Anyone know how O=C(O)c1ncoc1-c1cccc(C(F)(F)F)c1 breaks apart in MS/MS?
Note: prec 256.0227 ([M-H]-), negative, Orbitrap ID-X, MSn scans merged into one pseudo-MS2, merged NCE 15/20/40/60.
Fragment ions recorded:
184.038:999[C9H5F3N-] 212.032:603[C10H5F3NO-] 144.025:200 124.019:134[C9H2N-] 164.032:47[C9H4F2N-] 50.003:40[C3N-] 74.003:25 256.022:23[C11H5F3NO3-] 41.998:22
